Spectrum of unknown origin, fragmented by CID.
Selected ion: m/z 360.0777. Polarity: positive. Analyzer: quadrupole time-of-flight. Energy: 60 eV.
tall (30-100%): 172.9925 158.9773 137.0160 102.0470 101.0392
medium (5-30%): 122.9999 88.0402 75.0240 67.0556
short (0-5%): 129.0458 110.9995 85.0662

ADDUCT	[M+H]+
NEUTRAL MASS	359.0691
FRAGMENTS	137.0160 C8H6Cl+; 102.0470 C8H6+; 101.0392 C8H5+
FORMULA	C16H19Cl2NO4
SMILES	O=C(O)CN(C(=O)CCc1cccc(Cl)c1Cl)C1CCOCC1
NAME	2-[3-(2,3-dichlorophenyl)-N-(oxan-4-yl)propanamido]acetic acid
